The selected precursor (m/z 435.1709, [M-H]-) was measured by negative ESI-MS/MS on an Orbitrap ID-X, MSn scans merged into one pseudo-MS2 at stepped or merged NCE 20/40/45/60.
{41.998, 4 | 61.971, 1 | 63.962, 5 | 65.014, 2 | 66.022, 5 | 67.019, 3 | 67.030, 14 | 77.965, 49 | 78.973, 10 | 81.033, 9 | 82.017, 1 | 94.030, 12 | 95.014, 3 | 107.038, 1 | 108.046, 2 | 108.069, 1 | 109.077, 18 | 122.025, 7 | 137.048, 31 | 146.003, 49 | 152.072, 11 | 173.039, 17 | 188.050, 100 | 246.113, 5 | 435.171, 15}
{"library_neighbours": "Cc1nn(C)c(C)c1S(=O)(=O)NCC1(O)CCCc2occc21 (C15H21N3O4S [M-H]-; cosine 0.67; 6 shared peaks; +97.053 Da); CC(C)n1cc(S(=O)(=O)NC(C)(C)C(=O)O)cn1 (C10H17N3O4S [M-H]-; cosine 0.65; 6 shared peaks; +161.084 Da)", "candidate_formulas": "C20H28N4O5S (+0.3 ppm), C17H30Cl2F4N4 (-0.4 ppm), C20H25F5N2O3 (-0.8 ppm), C12H28Cl2F2N10O (-2.5 ppm), C18H35Cl2FO6 (-3.0 ppm); 94 CHNOPSFCl formulas within 5 ppm", "formula": "C20H28N4O5S", "fragments": "188.050 C6H10N3O2S-; 146.003 C3H4N3O2S-; 137.048 C7H7NO2-; 109.077 C6H9N2-; 77.965 NO2S-", "name": "N-(3,5-DIMETHOXYPHENYL)-1-{[1-(PROPAN-2-YL)-1H-IMIDAZOL-4-YL]SULFONYL}PIPERIDINE-4-CARBOXAMIDE", "smiles": "COc1cc(NC(=O)C2CCN(S(=O)(=O)c3cn(C(C)C)cn3)CC2)cc(OC)c1"}
